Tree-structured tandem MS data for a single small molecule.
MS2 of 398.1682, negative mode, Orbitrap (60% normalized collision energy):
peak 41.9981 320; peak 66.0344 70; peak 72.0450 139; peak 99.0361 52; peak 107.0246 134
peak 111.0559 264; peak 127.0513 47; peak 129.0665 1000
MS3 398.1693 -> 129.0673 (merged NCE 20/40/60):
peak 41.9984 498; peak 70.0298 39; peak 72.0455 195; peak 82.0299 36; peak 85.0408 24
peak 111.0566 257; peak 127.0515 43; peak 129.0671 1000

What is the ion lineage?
C19H23F3N3O3- -(C14H14F3NO)-> C5H9N2O2-
Fragmented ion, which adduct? [M-H]-
From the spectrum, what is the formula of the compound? C19H24F3N3O3
SMILES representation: CC(=O)N1CC(O)CC1C(=O)NC1CN(CC(F)(F)F)CC1c1ccccc1
